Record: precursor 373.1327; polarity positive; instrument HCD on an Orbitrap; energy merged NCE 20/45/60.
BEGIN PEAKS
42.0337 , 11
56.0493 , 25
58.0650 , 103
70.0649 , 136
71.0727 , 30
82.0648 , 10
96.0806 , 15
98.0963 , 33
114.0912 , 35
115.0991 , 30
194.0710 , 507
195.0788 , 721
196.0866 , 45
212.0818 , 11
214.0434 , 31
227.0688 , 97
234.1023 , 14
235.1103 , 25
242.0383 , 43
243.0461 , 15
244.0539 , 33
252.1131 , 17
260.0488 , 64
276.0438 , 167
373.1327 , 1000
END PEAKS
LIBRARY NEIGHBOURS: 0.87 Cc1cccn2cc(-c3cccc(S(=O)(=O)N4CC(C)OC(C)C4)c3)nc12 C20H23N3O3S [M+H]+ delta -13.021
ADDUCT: [M+H]+
FORMULA: C18H20N4O3S
FRAGMENTS: 260.0488 C12H10N3O2S+; 242.0383 C12H8N3OS+; 196.0866 C12H10N3+; 194.0710 C12H8N3+; 114.0912 C6H12NO+; 98.0963 C6H12N+; 70.0649 C4H8N+; 58.0650 C3H8N+
GROUPS: sulfonamide, benzene ring, morpholine, imidazole, pyrimidine
SMILES: c1(S(=O)(=O)N2CC(C)OC(C)C2)cccc(-c2cn3cccnc3n2)c1
